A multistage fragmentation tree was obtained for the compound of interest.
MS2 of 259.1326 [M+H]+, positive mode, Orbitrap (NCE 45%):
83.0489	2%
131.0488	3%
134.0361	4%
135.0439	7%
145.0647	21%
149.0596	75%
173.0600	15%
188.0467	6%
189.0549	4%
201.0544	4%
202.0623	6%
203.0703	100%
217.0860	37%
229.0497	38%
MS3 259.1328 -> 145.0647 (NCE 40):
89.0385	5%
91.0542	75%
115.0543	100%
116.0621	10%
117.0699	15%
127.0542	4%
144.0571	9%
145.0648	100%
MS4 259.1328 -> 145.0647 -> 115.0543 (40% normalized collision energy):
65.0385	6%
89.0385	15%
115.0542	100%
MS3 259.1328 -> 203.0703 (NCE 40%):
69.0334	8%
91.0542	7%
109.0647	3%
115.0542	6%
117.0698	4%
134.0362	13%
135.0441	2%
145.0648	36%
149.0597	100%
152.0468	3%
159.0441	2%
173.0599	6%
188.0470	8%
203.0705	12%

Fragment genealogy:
C16H19O3+ -(C6H10O2)-> C10H9O+ -(CH2O)-> C9H7+
C16H19O3+ -(C4H8)-> C12H11O3+
{"formula": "C16H18O3", "class": "1-benzopyrans", "smiles": "C=CC(C)(C)c1c(OC)oc2cccc(C)c2c1=O"}
